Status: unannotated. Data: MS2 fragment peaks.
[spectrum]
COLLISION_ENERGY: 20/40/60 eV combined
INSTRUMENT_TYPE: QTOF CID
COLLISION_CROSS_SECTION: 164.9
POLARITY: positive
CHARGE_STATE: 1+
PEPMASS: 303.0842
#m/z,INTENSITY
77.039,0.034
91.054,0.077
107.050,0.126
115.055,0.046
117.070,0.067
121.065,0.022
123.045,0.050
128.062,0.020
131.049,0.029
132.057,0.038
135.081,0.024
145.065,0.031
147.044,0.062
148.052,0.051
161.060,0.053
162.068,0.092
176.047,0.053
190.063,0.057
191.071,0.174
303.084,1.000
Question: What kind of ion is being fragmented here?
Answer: [M+H]+
Question: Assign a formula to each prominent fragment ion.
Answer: 191.071 C11H11O3+, 162.068 C10H10O2+, 117.070 C9H9+
Question: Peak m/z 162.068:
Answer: C10H10O2+
Question: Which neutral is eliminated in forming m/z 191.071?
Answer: C3H3F3O
Question: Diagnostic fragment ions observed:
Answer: 77.039 = phenyl
Question: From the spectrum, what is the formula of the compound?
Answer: C14H13F3O4
Question: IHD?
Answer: 7
Question: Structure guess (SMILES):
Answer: CCc1cc(=O)oc2cc(OCC(O)C(F)(F)F)ccc12
Question: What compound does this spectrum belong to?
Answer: 4-ethyl-7-(3,3,3-trifluoro-2-hydroxypropoxy)-2H-chromen-2-one
